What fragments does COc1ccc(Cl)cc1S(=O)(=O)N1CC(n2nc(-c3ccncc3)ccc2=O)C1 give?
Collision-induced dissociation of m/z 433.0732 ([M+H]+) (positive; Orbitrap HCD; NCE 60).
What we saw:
95.0489 [3]
105.0445 [4] [C6H5N2+]
113.0150 [5] [C6H6Cl+]
117.0571 [6]
131.0601 [3]
143.0601 [2]
145.0757 [31]
147.0550 [100]
159.0550 [8]
160.0629 [6]
170.0712 [3] [C10H8N3+]
172.0867 [8] [C10H10N3+]
173.0708 [12]
174.0660 [5] [C9H8N3O+]
200.0816 [47] [C11H10N3O+]
